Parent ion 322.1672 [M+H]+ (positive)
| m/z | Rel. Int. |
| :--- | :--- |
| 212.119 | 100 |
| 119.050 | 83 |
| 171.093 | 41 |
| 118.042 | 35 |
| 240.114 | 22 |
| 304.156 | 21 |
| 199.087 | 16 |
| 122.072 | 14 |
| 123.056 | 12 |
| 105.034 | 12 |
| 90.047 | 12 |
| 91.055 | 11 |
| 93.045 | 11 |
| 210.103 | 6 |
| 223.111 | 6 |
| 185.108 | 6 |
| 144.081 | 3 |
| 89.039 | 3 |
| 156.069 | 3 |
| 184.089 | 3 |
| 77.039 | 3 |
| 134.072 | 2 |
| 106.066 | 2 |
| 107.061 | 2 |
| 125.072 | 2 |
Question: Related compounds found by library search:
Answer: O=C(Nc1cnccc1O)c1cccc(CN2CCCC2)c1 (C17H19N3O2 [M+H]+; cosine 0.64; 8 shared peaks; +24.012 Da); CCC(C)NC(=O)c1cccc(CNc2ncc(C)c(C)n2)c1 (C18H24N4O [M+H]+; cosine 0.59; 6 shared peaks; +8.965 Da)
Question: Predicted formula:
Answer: C18H19N5O
Question: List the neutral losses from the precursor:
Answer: H2O (water) to 304.156
Question: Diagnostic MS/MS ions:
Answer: 105.034 = benzoyl; 91.055 = benzyl/tropylium
Question: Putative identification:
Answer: 4-[(4-methyl-1H-pyrazol-1-yl)methyl]-N-{4H,5H,6H-pyrrolo[1,2-b]pyrazol-2-yl}benzamide
Question: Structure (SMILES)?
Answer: C(=O)(Nc1cc2n(n1)CCC2)c1ccc(Cn2cc(C)cn2)cc1
Question: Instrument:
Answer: Bruker timsTOF Pro 2
Question: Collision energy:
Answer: 40 eV
Question: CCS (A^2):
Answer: 188.9
